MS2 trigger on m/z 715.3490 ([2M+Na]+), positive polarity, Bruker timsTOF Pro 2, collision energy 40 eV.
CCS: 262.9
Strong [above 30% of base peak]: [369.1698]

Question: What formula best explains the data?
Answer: C21H22N4O
